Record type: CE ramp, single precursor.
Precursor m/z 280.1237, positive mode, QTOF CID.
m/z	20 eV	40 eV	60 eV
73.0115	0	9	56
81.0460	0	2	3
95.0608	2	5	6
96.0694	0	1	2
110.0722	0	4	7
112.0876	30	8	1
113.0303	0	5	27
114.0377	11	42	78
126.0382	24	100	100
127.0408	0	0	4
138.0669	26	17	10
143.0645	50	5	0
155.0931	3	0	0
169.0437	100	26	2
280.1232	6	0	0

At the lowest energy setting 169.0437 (C7H9N2OS+) is the base peak; at the highest, 126.0382 (C6H8NS+) is.
ADDUCT	[M+H]+
FRAGMENTS	169.0437 C7H9N2OS+; 143.0645 C6H11N2S+; 138.0669 C6H8N3O+; 126.0382 C6H8NS+; 114.0377 C5H8NS+; 113.0303 C5H7NS+; 112.0876 C5H10N3+
FORMULA	C12H17N5OS
SMILES	Cc1cnc(CCNC(=O)Nc2cn(C)nc2C)s1
